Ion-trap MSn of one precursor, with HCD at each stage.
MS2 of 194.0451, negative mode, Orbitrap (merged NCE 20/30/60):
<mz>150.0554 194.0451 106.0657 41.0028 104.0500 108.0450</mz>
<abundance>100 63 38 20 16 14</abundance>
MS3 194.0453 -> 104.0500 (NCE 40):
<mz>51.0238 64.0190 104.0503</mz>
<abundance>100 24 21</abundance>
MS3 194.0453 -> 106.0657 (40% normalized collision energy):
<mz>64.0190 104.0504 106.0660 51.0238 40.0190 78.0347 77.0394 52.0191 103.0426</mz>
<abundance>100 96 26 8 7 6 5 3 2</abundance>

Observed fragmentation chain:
C9H8NO4- -(C2H2O4)-> C7H6N-
C9H8NO4- -(C2O4)-> C7H8N-
Adduct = [M-H]-
Formula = C9H9NO4
Name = 7-hydroxy-5-oxo-1,2,3,5-tetrahydroindolizine-8-carboxylic acid
Smiles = c1(O)cc(=O)n2c(c1C(=O)O)CCC2
